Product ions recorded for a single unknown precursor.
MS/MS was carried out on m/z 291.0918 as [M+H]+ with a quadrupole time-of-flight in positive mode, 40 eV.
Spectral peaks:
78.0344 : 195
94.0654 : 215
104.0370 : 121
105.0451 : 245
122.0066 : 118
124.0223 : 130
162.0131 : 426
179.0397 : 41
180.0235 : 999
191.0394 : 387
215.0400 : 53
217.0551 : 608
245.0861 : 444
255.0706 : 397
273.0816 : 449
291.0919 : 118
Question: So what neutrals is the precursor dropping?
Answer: H2O (water) to 273.0816
Question: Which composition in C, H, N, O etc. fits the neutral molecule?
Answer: C13H14N4O2S
Question: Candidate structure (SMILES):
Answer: O=C(O)C1CCCN(c2nnc(-c3ccccn3)s2)C1
Question: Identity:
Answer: 1-[5-(pyridin-2-yl)-1,3,4-thiadiazol-2-yl]piperidine-3-carboxylic acid
